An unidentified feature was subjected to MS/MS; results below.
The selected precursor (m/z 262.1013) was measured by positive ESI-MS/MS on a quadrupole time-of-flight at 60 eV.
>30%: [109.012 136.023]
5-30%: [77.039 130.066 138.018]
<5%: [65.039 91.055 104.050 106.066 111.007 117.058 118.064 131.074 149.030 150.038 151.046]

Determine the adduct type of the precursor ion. [M+H]+. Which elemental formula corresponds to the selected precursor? C13H16N3OS+. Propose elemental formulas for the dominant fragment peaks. 136.023 C7H6NS+, 109.012 C6H5S+, 77.039 C6H5+. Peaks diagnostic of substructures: 77.039 = phenyl. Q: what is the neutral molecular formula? C13H15N3OS. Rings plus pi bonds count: 8. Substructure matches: amide; aniline nitrogen; nitrile; thioether; benzene ring. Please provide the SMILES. C1CN(CC(=O)NCCC#N)c2ccccc2S1.
